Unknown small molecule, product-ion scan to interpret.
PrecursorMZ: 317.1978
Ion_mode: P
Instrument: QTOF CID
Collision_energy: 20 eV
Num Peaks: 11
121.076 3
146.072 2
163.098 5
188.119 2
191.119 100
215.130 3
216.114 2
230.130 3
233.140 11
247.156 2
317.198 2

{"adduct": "[M+H]+", "formula": "C17H24N4O2", "groups": "amide; aniline nitrogen; benzene ring", "smiles": "CCCC(=O)Nc1cccc(NCc2noc(CC(C)C)n2)c1", "name": "N-[3-({[5-(2-methylpropyl)-1,2,4-oxadiazol-3-yl]methyl}amino)phenyl]butanamide"}
